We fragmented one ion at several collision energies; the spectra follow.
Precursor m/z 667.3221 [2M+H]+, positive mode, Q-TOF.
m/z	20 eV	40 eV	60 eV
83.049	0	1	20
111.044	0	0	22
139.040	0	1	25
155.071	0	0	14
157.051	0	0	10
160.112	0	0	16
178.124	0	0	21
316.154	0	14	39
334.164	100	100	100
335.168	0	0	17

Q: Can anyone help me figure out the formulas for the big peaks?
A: 334.164 C18H24NO5+, 178.124 C11H16NO+, 155.071 C8H11O3+, 139.040 C7H7O3+, 111.044 C6H7O2+, 83.049 C5H7O+
Q: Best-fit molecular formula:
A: C18H23NO5
Q: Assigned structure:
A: c1ccc(C2(C)CN(C(=O)C3=CC(O)C(O)C(O)C3)CCO2)cc1
